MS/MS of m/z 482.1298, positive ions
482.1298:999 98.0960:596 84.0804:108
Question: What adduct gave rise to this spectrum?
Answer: [M+H]+
Question: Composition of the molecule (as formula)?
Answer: C25H24ClN3O3S
Question: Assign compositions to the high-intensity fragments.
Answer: 98.0960 C6H12N+; 84.0804 C5H10N+
Question: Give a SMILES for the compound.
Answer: c1(OC)cc(-n2cnc3cc(-c4ccc(Cl)cc4)sc3c2=O)ccc1OCCN1CCCC1
Question: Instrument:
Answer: Orbitrap ID-X
Question: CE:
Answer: NCE 20
